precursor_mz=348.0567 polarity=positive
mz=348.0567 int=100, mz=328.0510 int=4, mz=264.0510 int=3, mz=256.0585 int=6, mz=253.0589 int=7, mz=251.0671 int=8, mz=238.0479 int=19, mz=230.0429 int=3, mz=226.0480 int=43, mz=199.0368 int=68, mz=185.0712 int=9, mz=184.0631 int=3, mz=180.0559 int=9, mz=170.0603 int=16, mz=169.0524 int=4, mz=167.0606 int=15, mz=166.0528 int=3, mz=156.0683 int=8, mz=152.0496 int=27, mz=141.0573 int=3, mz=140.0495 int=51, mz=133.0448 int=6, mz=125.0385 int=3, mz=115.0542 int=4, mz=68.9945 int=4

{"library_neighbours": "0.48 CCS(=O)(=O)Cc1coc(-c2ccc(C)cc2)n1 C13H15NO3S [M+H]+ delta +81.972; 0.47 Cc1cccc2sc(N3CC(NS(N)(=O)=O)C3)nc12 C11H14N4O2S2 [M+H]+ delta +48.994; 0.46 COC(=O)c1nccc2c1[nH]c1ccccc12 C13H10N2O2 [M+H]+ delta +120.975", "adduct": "[M+H]+", "candidate_formulas": "C14H7F6N3O (+0.3 ppm), C14H8ClF2N7 (-1.0 ppm), C13H15ClFN3O3S (-3.6 ppm); 55 CHNOPSFCl formulas within 5 ppm", "formula": "C14H7F6N3O", "neutral_losses": "FH (hydrogen fluoride) to 328.0510", "smiles": "FC(F)(F)Oc1ccc(-c2ccc3nnc(C(F)(F)F)n3c2)cc1", "instrument": "Orbitrap ID-X", "collision_energy": "stepped or merged NCE 20/60/75"}
